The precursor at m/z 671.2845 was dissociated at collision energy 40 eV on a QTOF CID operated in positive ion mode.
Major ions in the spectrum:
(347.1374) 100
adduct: [2M+Na]+
formula: C19H20N2O3
